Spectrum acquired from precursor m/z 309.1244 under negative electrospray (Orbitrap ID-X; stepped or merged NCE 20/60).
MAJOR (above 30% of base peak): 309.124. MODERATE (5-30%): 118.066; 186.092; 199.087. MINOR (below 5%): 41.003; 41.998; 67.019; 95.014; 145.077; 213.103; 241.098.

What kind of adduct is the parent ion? [M-H]-. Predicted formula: C18H18N2O3. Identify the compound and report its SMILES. O=C(Nc1ccc2c(c1)CN(C(=O)c1ccco1)CC2)C1CC1.
